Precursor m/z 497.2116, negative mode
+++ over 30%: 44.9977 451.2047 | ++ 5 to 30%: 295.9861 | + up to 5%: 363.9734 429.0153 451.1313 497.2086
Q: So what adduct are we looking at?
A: [M+HCOO]-
Q: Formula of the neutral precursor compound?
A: C24H26F2N6O
Q: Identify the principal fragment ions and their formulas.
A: 451.2047 C24H25F2N6O-
Q: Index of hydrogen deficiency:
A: 14
Q: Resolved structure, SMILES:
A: CC(NC(=O)CCc1ccc(F)c(F)c1)c1cncc(N2CCN(c3ccccn3)CC2)n1
Q: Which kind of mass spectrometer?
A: Orbitrap ID-X
Q: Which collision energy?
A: 15% (normalized)
